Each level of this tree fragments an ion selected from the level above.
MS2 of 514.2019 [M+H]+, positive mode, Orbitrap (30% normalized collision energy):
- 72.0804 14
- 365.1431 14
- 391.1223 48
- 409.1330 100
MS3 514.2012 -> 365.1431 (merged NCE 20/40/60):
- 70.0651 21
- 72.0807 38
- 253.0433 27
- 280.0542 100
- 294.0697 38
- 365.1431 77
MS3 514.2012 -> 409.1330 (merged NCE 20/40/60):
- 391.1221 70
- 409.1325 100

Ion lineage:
C27H28N7O2S+ -(C7H7N3O)-> C20H21N4OS+
Formula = C27H27N7O2S
Smiles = Cc1cnc(CNC(=O)c2c(=O)c3ccc(N4CCCN(C)CC4)nc3n3c2sc2ccccc23)cn1
